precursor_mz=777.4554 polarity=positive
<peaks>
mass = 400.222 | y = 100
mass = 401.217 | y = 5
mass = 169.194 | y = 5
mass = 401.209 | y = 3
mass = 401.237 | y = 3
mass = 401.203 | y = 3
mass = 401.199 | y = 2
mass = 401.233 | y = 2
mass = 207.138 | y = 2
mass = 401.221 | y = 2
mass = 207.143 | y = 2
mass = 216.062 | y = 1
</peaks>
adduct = [2M+Na]+
formula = C20H31N3O4
rdbe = 7
name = N-[(3,5-dimethoxyphenyl)methyl]-4-[(morpholin-4-yl)methyl]piperidine-1-carboxamide
smiles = COc1cc(CNC(=O)N2CCC(CN3CCOCC3)CC2)cc(OC)c1
instrument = Bruker timsTOF Pro 2
collision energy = 40 eV
